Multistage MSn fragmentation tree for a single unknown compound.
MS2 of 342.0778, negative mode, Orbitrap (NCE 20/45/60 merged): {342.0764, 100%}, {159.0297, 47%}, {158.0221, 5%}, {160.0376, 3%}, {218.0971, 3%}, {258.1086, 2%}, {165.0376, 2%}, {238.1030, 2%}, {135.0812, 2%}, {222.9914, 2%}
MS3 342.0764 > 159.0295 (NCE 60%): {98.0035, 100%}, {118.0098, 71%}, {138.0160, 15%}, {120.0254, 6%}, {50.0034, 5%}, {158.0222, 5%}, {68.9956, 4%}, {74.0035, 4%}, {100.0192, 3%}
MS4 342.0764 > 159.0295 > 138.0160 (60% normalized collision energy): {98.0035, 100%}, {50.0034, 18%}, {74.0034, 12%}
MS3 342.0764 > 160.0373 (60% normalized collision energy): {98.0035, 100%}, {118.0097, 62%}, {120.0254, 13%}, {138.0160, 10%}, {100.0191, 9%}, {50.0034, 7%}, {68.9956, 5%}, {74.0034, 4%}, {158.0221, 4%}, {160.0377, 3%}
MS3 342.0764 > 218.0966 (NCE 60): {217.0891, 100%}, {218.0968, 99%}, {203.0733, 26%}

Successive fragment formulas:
C16H15F3NO2S- -(C9H10O2S)-> C7H5F3N-
Which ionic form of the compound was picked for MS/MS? [M-H]-. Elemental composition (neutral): C16H16F3NO2S. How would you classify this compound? Sulfanilides. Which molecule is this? m-3M3FBS. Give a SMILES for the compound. Cc1cc(C)c(S(=O)(=O)Nc2cccc(C(F)(F)F)c2)c(C)c1.
